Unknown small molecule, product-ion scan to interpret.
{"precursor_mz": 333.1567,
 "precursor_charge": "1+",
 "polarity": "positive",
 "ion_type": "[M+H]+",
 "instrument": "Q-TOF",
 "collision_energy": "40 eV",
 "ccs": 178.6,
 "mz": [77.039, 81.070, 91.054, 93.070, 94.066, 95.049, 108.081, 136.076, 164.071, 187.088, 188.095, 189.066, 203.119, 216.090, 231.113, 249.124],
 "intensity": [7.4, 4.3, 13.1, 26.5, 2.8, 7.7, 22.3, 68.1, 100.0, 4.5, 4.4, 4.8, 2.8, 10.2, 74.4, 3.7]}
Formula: C16H20N4O4
Smiles: Cc1noc(C2CC(O)CN2C(=O)c2cc(O)nc(C(C)C)c2)n1
